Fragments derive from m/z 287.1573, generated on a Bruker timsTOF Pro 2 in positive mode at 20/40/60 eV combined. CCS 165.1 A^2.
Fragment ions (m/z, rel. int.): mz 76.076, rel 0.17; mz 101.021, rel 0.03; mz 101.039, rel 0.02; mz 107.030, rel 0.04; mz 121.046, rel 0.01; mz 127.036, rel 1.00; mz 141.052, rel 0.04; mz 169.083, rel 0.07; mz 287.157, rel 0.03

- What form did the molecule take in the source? [M+H]+
- Give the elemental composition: C14H20F2N2O2
- Can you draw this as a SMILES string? CC(O)CNC(=O)NC(c1ccc(F)cc1F)C(C)C
